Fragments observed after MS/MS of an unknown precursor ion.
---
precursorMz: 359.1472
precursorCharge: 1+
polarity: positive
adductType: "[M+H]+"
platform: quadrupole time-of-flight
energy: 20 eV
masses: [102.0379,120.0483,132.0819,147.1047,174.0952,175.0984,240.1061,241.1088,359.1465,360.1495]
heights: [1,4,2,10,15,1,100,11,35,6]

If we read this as [M+H]+, the neutral should be 359.1472 - 1.0073 = 358.1399 Da.
Accurate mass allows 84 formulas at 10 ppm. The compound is C16H26N2O3S2 (+4.0 ppm, 5 rings plus double bonds).
Main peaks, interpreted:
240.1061 C12H18NO2S+, loss of C4H9NOS
174.0952 C8H16NOS+, loss of C8H11NO2S
147.1047 C10H13N+, loss of C6H14NO3S2
120.0483 C4H10NOS+, loss of C12H17NO2S
Cleavage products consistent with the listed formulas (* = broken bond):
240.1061 *C(C)(C)CNc1ccccc1S(=O)(=O)CC
174.0952 *CC(C)(C)N1CCS(=O)CC1
147.1047 *c1ccccc1NCC(*)(C)C
120.0483 *N1CCS(=O)CC1
Formula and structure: C16H26N2O3S2; CCS(=O)(=O)c1ccccc1NCC(C)(C)N1CCS(=O)CC1
